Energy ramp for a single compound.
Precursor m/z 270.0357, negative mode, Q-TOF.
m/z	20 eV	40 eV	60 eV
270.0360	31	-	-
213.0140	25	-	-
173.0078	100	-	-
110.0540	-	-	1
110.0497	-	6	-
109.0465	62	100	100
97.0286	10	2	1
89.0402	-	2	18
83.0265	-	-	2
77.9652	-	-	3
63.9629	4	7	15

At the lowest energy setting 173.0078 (C7H6FO2S-) is the base peak; at the highest, 109.0465 (C7H6F-) is.
ADDUCT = [M-H]-
FORMULA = C10H10FN3O3S
SMILES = Cc1nc(NS(=O)(=O)Cc2cccc(F)c2)no1
